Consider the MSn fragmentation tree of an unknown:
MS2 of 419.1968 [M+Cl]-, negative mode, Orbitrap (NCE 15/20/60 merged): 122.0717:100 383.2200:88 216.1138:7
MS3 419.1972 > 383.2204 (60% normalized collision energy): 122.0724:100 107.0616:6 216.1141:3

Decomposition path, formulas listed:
C20H28ClN6O2- -(ClH)-> C20H27N6O2-
Formula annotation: C20H28N6O2
Molecular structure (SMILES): CC1Cc2c(C(=O)N3CCC(n4nnc5c4CCCC5)CC3)n[nH]c2C(C)O1
